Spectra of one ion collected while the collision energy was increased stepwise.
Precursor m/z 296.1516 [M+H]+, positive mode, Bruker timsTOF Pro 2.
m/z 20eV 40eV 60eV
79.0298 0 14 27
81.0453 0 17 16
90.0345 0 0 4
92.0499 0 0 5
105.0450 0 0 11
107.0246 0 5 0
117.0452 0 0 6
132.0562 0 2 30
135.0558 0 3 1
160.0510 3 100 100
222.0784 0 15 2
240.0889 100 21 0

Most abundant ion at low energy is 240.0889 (C12H10N5O+); at high energy it is 160.0510 (C8H6N3O+).
formula: C16H17N5O
smiles: CC(C)(C)n1c(NC(=O)c2cnccn2)nc2ccccc21
